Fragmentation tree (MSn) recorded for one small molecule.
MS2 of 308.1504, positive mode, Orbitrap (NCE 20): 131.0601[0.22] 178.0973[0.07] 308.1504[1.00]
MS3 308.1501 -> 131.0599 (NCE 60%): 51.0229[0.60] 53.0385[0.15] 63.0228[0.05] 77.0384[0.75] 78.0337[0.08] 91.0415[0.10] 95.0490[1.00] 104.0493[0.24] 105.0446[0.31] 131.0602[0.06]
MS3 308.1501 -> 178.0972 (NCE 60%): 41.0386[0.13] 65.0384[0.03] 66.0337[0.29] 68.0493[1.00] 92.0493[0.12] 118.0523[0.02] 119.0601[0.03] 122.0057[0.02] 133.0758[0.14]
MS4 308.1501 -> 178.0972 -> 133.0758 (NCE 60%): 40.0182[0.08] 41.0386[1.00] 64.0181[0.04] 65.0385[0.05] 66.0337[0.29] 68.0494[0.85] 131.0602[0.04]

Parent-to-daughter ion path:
C17H18N5O+ -(C9H11N3O)-> C8H7N2+
C17H18N5O+ -(C8H6N2)-> C9H12N3O+ -(CH3NO)-> C8H9N2+
ADDUCT	[M+H]+
FORMULA	C17H17N5O
SMILES	Cc1cc(C(=O)NCc2nc3ccccc3[nH]2)nc(C2CC2)n1
